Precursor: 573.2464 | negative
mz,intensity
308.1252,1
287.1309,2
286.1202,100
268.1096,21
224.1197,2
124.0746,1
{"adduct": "[2M-H]-", "neutral_mass": "287.1270", "formula": "C15H17N3O3", "fragments": "286.1202 C15H16N3O3-, 268.1096 C15H14N3O2-", "rdbe": "9", "smiles": "O=C(NC1CCC(C(=O)O)CC1)c1cc2cccnc2[nH]1", "instrument": "Bruker timsTOF Pro 2", "collision_energy": "40 eV", "ccs": "239.1"}
